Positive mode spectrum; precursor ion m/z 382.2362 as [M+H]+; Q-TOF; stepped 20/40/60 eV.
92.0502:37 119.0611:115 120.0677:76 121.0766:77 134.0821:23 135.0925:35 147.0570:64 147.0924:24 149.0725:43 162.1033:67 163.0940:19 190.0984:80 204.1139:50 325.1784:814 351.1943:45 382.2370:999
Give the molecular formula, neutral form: C20H27N7O. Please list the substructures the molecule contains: amide; tertiary amine; pyridine; piperazine. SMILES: Cc1nccnc1N1CCN(C(=O)c2ccnc(N3CCN(C)CC3)c2)CC1.
